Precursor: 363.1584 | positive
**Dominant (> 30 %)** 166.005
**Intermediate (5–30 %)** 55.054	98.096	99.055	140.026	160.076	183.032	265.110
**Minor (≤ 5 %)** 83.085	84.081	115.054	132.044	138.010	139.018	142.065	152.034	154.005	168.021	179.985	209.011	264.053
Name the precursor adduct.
[M+H]+
Based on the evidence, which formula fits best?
C18H23ClN4O2
Can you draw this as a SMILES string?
CCc1nnc(CNc2ccc(C(=O)N3CCCCC3C)c(Cl)c2)o1
MS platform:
Orbitrap ID-X
CE:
NCE 60%
